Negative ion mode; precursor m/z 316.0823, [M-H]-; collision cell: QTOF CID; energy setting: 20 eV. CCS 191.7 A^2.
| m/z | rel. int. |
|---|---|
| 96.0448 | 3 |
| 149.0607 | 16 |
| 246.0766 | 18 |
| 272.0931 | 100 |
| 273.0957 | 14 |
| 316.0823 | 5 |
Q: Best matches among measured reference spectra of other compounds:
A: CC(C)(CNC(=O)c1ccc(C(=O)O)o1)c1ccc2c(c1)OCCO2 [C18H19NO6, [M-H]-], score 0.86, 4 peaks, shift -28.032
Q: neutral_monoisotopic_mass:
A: 317.0899
Q: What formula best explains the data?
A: C16H15NO6
Q: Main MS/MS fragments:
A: 272.0931 C15H14NO4-, 246.0766 C13H12NO4-, 149.0607 C9H9O2-
Q: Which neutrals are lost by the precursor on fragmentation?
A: CO2 (carbon dioxide) to 272.0931
Q: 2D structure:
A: O=C(Cc1ccc2c(c1)OCCO2)NCc1ccc(C(=O)O)o1
